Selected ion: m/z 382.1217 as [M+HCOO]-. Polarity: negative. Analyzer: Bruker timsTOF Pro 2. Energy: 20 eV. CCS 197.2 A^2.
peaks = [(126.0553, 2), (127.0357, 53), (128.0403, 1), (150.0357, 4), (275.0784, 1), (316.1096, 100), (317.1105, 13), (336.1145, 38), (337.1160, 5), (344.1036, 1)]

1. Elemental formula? C16H17F2N3O3
2. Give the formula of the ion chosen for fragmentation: C17H18F2N3O5-
3. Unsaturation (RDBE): 9
4. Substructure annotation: amide; benzene ring; aryl fluoride
5. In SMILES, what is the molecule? Cc1noc(C2OCCC2CNC(=O)Cc2cccc(F)c2F)n1
